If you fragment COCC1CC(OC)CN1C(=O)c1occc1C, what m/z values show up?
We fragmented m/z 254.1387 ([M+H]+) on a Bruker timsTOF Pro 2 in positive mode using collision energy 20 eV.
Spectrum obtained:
1) 97.0651(2) = C6H9O+
2) 109.0288(25) = C6H5O2+
3) 111.0810(2) = C7H11O+
4) 140.0710(3) = C7H10NO2+
5) 144.1024(7) = C7H14NO2+
6) 172.0974(5) = C8H14NO3+
7) 190.0868(4) = C11H12NO2+
8) 194.1181(2) = C11H16NO2+
9) 222.1131(100) = C12H16NO3+
10) 254.1393(14) = C13H20NO4+
